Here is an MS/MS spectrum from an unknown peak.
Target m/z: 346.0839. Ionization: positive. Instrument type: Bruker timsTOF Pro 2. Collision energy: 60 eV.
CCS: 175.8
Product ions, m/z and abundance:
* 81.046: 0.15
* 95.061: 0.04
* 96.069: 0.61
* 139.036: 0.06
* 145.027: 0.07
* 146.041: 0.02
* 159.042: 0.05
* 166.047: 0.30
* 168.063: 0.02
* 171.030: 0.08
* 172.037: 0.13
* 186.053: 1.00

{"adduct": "[M+H]+", "neutral_mass": "345.0759", "fragments": "186.053 C9H7F3N+, 172.037 C8H5F3N+, 159.042 C8H6F3+, 145.027 C7H4F3+, 96.069 C5H8N2+", "formula": "C14H14F3N3O2S", "groups": "aniline nitrogen, sulfonamide, benzene ring, pyrazole, aryl fluoride", "smiles": "CCn1cc(S(=O)(=O)N2CCCc3cc(F)c(F)c(F)c32)cn1", "name": "1-[(1-ethyl-1H-pyrazol-4-yl)sulfonyl]-6,7,8-trifluoro-1,2,3,4-tetrahydroquinoline"}
